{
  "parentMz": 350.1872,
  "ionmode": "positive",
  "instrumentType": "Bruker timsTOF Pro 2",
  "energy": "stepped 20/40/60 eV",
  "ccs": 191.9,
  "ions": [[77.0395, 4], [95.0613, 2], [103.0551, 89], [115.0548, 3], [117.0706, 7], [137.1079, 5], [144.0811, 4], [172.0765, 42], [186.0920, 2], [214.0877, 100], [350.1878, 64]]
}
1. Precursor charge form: [M+H]+
2. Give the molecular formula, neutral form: C21H23N3O2
3. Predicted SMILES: Cc1nc(CCC(=O)N(c2cccnc2)C(C)C)oc1-c1ccccc1
